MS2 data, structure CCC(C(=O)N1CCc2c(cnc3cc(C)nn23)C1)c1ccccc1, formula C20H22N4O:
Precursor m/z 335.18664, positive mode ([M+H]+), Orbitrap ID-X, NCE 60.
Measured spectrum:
| m/z | rel. int. | ion |
|---|---|---|
| 91.05388 | 70 | C7H7+ |
| 104.04903 | 5 | C7H6N+ |
| 119.06008 | 5 |  |
| 119.08518 | 6 | C9H11+ |
| 130.06490 | 6 | C9H8N+ |
| 133.07572 | 5 |  |
| 156.06779 | 6 | C10H8N2+ |
| 157.07577 | 14 | C10H9N2+ |
| 160.08656 | 100 | C9H10N3+ |
| 169.07577 | 11 |  |
| 170.08357 | 6 |  |
| 171.09148 | 65 |  |
| 172.08661 | 18 | C10H10N3+ |
| 189.11317 | 6 | C10H13N4+ |
| 209.10711 | 8 |  |
| 225.13836 | 17 |  |
